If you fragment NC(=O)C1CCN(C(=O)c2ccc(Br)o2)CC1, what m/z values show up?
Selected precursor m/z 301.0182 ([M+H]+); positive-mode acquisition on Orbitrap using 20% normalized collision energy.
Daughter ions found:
above 30% of base peak: 255.9963, 283.9915, 301.0179 | 5-30%: 112.0752, 155.0809, 172.9231, 173.0917
